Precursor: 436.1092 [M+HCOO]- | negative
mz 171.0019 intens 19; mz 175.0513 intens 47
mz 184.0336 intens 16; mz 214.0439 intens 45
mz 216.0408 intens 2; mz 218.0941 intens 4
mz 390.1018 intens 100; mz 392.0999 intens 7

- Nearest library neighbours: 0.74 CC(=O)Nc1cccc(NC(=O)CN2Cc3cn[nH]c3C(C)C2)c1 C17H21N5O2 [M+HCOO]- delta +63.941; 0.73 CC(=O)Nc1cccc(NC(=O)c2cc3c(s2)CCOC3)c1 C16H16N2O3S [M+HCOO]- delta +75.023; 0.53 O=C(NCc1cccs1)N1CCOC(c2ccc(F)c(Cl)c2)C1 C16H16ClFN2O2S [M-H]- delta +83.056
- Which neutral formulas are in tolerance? C16H20ClF2N3O4 (-0.1 ppm), C18H22N3O3PS (-2.4 ppm), C19H19ClFN3O3 (+2.8 ppm), C11H16F2N9O3P (+7.2 ppm), C10H18F4N7O3P (-8.9 ppm); 140 CHNOPSFCl formulas within 10 ppm
- Determine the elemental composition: C19H19ClFN3O3
- Write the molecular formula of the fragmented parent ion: C20H20ClFN3O5-
- Determine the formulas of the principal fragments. 390.1018 C19H18ClFN3O3-, 214.0439 C10H10ClFNO-, 184.0336 C9H8ClFN-, 175.0513 C9H7N2O2-, 171.0019 C8H5ClFO-
- Characteristic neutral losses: CH2O2 (formic acid from the adduct) to 390.1018
- Structure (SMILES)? NC(=O)c1ccc(CNC(=O)N2CCOC(c3ccc(F)c(Cl)c3)C2)cc1
- Which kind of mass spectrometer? Bruker timsTOF Pro 2
- Energy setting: 20/40/60 eV combined
- Collision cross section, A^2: 202.0
